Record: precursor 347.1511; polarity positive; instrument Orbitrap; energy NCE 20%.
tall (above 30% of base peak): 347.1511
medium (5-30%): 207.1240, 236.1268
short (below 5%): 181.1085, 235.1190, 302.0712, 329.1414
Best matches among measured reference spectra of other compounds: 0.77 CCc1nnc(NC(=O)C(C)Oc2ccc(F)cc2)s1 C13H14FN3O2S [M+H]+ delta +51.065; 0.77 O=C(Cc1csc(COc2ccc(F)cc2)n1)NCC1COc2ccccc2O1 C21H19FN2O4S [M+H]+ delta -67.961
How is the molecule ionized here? [M+H]+
Exact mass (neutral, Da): 346.1441
Formula: C17H19FN4O3
Elemental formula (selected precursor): C17H20FN4O3+
Which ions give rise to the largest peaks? 207.1240 C10H15N4O+
Report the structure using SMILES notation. CC(Oc1ccc(F)cc1)C(=O)Nc1cc(N2CCOCC2)ncn1
